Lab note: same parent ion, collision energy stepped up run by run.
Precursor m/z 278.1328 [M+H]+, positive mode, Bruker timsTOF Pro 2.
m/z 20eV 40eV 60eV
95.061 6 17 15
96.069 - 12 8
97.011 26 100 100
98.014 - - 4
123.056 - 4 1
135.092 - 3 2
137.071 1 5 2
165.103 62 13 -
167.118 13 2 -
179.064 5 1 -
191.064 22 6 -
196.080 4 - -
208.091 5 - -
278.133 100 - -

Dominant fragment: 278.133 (C14H20N3OS+) at low energy, 97.011 (C5H5S+) at high energy.
- Fragment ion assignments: 167.118 C9H15N2O+; 165.103 C9H13N2O+; 97.011 C5H5S+; 96.069 C5H8N2+; 95.061 C5H7N2+
- Formula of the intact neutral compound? C14H19N3OS
- 2D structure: n1ccn(C)c1C1OCCCC1NCc1ccsc1
- Record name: (2S,3S)-2-(1-methyl-1H-imidazol-2-yl)-N-[(thiophen-3-yl)methyl]oxan-3-amine
